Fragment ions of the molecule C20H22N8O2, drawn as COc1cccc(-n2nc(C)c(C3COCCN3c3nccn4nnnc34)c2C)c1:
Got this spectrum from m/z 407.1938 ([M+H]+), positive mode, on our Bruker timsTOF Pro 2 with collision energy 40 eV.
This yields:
81.045 22
94.040 22
96.056 16
108.056 34
124.051 30
134.060 11 C8H8NO+
135.067 100
147.067 17
148.075 29 C9H10NO+
152.082 24
174.091 10
177.077 21
188.096 18
201.103 9 C12H13N2O+
203.118 55 C12H15N2O+
215.118 57 C13H15N2O+
227.117 19 C14H15N2O+
228.114 25 C13H14N3O+
229.125 29
245.129 93 C14H17N2O2+
